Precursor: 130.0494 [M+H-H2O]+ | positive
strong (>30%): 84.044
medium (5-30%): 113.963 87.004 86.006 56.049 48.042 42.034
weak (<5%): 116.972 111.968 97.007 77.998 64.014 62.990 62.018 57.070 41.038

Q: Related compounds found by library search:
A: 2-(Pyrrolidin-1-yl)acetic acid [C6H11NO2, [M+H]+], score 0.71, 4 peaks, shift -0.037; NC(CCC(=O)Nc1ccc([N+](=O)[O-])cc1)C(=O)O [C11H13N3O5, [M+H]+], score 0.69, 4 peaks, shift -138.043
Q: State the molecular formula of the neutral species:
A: C5H9NO4
Q: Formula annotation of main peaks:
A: 84.044 C4H6NO+; 56.049 C3H6N+; 42.034 C2H4N+; 41.038 C3H5+
Q: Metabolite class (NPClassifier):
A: Amino acids and Peptides / Small peptides / Aminoacids
Q: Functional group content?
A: carboxylic acid; primary amine
Q: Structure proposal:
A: OC(=O)CCC(N)C(=O)O
Q: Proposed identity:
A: L-glutamic acid
Q: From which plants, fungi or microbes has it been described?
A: Caenorhabditis elegans, Pisum sativum, Escherichia coli, Vicia faba and others
Q: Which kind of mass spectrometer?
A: Orbitrap ID-X
Q: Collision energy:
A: NCE 30%
